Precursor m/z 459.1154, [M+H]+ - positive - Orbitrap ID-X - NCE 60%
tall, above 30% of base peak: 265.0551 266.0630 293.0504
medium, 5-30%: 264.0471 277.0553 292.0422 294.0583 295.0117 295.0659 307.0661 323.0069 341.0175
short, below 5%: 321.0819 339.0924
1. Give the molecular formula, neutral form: C21H22N4O4S2
2. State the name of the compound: RIP2 kinase inhibitor 1
3. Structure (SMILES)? CC(C)(C)S(=O)(=O)c1cc2c(Nc3ccc4scnc4c3)ncnc2cc1OCCO
